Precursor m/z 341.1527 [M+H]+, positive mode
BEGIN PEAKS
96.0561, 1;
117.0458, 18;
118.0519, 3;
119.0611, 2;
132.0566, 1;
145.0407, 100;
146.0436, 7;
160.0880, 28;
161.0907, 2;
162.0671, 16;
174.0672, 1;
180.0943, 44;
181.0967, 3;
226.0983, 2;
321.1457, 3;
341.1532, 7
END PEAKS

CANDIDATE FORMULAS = C17H17FN6O (+1.9 ppm), C15H27F2O2PS (+4.9 ppm), C14H23F3N2O2S (+6.4 ppm), C19H26ClFS (+7.8 ppm); 59 CHNOPSFCl formulas within 10 ppm
FORMULA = C17H17FN6O
PRECURSOR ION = C17H18FN6O+
SMILES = O=C(NCC1CC(F)CN1c1cccnn1)c1ccc2nccn2c1
INSTRUMENT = Bruker timsTOF Pro 2
COLLISION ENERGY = 40 eV
CCS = 181.0
